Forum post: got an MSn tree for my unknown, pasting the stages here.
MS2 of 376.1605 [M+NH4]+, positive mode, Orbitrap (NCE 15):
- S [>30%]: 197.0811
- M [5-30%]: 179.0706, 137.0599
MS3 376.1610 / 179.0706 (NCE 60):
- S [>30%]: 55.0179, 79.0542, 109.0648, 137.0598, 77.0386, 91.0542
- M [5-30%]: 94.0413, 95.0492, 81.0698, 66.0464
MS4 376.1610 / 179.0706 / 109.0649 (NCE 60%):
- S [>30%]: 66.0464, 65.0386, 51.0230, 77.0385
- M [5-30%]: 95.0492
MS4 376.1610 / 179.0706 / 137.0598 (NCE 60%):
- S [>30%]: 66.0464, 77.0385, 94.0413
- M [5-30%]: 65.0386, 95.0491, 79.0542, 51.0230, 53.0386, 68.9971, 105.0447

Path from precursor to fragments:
C16H26NO9+, minus C6H15NO6 gives C10H11O3+, minus C3H2O2 gives C7H9O+
C16H26NO9+, minus C6H15NO6 gives C10H11O3+, minus C2H2O gives C8H9O2+
- MolecularFormula: C16H22O9
- Output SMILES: C1(O)C(O)C(CO)OC(Oc2cc(OC)ccc2CCC(=O)O)C1O
